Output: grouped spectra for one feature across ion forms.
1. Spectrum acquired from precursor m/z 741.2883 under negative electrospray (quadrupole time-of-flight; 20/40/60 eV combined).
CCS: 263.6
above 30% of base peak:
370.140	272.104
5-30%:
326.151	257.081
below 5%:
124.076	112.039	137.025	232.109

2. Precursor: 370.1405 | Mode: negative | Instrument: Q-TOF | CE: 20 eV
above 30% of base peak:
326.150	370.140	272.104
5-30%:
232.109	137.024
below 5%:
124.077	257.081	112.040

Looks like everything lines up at 371.1478 from 741.2883 as [2M-H]-; 371.1478 from 370.1405 as [M-H]- neutral.
1. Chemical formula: C19H21N3O5
2. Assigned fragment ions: from the [M-H]- precursor, 326.150 C18H20N3O3-; 232.109 C12H14N3O2-; 137.024 C7H5O3-; 124.077 C7H10NO-
3. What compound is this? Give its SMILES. Cc1oc(CN(C)C(=O)C2CC(=O)N(Cc3ccccn3)C2)cc1C(=O)O
